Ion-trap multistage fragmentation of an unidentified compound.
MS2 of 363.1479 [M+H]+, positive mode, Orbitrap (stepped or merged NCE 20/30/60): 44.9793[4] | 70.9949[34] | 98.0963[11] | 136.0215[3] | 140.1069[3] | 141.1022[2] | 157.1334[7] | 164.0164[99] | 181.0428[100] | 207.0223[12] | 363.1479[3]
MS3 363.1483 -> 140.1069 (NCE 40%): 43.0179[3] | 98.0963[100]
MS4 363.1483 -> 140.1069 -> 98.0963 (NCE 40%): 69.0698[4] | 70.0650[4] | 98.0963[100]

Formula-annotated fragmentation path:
C17H23N4O3S+ -(C9H9N3O2S)-> C8H14NO+ -(C2H2O)-> C6H12N+
Formula	C17H22N4O3S
Smiles	CC(=O)N1CCC(CNC(=O)NCc2csc(-c3ccco3)n2)CC1
